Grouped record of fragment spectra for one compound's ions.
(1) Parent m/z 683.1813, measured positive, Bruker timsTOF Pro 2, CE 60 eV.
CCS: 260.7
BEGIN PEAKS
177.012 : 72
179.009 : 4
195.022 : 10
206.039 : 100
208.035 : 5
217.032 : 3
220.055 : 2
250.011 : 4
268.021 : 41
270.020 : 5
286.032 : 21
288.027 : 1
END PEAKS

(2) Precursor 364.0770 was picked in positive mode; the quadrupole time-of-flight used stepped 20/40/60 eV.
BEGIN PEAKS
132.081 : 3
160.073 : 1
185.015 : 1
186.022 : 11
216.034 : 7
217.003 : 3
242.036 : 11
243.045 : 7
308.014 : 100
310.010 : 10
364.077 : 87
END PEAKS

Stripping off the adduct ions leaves 341.0870 from 683.1813 as [2M+H]+, 341.0878 from 364.0770 as [M+Na]+.
Question: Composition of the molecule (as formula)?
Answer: C14H19N3O3S2
Question: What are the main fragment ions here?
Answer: from the [M+Na]+ precursor, 308.014 C10H11N3NaO3S2+, 242.036 C10H9N3NaOS+
Question: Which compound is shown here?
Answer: N-[2-(2-methylpropane-2-sulfonyl)ethyl]-3-(thiophen-2-yl)-1H-pyrazole-5-carboxamide
Question: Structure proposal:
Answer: CC(C)(C)S(=O)(=O)CCNC(=O)c1cc(-c2cccs2)n[nH]1
